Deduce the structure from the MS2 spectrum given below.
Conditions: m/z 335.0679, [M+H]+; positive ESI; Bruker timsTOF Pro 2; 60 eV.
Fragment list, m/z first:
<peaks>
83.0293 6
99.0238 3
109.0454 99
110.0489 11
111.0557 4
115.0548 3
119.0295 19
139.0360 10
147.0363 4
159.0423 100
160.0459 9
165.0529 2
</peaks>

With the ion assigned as [M+H]+, the free molecule has mass 335.0679 - 1.0073 = 334.0606.
formula_candidates=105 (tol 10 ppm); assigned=C13H13F3N2O3S; error=+2.2 ppm; rdbe=7
Fragment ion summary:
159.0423 C8H6F3+, loss of C5H8N2O3S
139.0360 C8H5F2+, loss of C5H9FN2O3S
119.0295 C8H4F+, loss of C5H10F2N2O3S
Fragmentation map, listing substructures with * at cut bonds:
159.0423 *Cc1cccc(C(F)(F)F)c1
Answer: C13H13F3N2O3S, FC(F)(F)c1cccc(CS(=O)(=O)Nc2onc(C)c2C)c1
